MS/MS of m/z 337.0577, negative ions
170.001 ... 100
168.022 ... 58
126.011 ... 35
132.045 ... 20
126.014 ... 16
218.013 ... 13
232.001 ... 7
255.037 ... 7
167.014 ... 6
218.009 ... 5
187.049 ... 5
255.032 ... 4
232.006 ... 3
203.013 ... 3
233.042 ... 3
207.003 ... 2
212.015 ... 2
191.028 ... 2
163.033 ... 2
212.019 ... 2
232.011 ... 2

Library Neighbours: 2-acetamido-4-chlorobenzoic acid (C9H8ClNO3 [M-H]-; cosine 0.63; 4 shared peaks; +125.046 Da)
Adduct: [M-H]-
Formula: C13H14ClF3N2O3
Fragments: 255.037 C11H6F3N2O2-, 255.032 C11H9ClFN2O2-, 168.022 C8H7ClNO-, 132.045 C8H6NO-, 126.011 C6H5ClN-
Groups: amide, alcohol, benzene ring, trifluoromethyl, aryl chloride
Smiles: C(=O)(c1cc(NC(C)=O)ccc1Cl)N(CCO)CC(F)(F)F
Instrument: Bruker timsTOF Pro 2
Collision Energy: 40 eV
Ccs: 163.8
